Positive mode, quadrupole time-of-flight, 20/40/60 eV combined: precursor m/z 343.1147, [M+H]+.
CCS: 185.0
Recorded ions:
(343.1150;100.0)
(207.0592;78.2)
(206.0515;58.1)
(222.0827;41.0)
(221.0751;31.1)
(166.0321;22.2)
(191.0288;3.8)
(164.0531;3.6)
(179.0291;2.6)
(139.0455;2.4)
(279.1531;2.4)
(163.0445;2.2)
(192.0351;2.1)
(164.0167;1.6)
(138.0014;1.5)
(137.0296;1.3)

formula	C15H22N2O3S2
groups	sulfone; thiophene; pyrimidine
smiles	CCCCS(=O)(=O)Cc1nc2sc(C(C)(C)C)cc2c(=O)[nH]1
